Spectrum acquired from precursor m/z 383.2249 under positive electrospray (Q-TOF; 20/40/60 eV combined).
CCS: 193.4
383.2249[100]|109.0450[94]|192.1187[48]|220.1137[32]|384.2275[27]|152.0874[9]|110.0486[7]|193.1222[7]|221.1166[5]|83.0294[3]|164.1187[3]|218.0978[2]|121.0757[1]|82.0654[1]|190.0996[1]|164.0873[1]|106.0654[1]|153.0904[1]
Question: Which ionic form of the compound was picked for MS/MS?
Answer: [M+H]+
Question: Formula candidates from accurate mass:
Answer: C22H27FN4O (+1.9 ppm), C14H28F6N4O (+2.3 ppm), C22H35FS2 (+3.1 ppm); 50 CHNOPSFCl formulas within 10 ppm
Question: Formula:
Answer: C22H27FN4O
Question: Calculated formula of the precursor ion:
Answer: C22H28FN4O+
Question: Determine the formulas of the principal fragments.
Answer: 220.1137 C13H15FNO+, 192.1187 C12H15FN+, 109.0450 C7H6F+
Question: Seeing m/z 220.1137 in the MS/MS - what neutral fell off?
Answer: C9H13N3
Question: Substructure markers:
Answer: 109.0450 = fluorobenzyl
Question: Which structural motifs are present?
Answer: amide, secondary amine, tertiary amine, benzene ring, pyridine, piperidine, piperazine
Question: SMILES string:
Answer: O=C(C1CCCN(Cc2cccc(F)c2)C1)N1CCNCC1c1cccnc1
